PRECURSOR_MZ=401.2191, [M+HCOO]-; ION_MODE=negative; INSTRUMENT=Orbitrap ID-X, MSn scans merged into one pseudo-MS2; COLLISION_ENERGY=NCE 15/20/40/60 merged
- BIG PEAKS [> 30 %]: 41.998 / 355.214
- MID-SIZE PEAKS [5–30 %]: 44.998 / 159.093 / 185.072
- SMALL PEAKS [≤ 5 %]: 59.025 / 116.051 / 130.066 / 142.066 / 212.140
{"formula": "C20H28N4O2", "smiles": "C1CN(CC2CCCN2C(=O)NCCc2c[nH]c3ccccc23)CCO1"}
